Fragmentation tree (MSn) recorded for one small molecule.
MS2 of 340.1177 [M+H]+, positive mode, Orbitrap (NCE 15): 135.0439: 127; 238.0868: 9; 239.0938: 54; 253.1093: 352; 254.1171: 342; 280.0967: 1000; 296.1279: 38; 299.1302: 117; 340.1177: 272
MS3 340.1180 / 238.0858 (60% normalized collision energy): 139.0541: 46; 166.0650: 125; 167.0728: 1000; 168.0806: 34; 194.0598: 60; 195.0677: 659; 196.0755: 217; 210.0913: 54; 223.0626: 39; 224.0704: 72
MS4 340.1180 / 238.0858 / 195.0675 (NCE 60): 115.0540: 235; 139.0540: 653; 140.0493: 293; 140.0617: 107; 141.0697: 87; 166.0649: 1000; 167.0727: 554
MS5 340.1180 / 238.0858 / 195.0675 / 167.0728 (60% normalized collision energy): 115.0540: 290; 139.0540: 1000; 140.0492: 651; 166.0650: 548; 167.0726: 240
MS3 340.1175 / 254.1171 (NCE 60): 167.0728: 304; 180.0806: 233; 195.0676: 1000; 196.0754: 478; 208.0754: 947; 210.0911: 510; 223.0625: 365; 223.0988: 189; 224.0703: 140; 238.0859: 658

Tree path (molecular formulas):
C19H18NO5+, minus C4H6O3 gives C15H12NO2+, minus C2H3O gives C13H9NO+, minus CO gives C12H9N+
C19H18NO5+, minus C3H2O3 gives C16H16NO2+
formula	C19H17NO5
class	Phenol ethers / Anisoles
name	mofezolac
smiles	COc1ccc(-c2noc(CC(=O)O)c2-c2ccc(OC)cc2)cc1
